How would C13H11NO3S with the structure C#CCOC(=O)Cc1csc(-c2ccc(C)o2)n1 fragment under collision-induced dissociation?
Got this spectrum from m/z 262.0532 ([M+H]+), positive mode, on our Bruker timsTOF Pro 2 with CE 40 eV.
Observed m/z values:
mass         Abund        assignment
178.033      999          C9H8NOS+
70.995       459
108.045      376
136.022      129          C7H6NS+
150.038      82           C8H8NS+
123.027      33
72.991       27
Ion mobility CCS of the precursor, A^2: 157.2
